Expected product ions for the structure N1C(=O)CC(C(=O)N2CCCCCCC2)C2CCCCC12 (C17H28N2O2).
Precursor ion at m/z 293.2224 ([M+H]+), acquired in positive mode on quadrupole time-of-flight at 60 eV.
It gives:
**above 30% of base peak** 67.055 / 77.039 / 79.055 / 81.070 / 91.055 / 93.070 / 109.102 / 114.128 / 124.113 / 134.097 / 136.076 / 152.107
Ion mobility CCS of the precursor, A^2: 171.0
